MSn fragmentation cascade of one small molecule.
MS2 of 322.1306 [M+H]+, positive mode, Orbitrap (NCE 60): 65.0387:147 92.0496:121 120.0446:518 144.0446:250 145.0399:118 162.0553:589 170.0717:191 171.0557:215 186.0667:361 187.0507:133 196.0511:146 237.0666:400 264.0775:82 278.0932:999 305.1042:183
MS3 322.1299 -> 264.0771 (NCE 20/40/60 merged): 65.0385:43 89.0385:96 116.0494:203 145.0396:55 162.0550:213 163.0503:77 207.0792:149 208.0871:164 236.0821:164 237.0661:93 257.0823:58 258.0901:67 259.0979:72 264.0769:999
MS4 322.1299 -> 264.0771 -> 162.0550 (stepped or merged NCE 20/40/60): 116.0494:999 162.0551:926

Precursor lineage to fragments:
C17H16N5O2+ -(C2H6N2)-> C15H10N3O2+
MolecularFormula: C17H15N5O2. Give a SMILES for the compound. N(c1cccc(O)c1)c1nccc(Nc2ccccc2C(N)=O)n1.
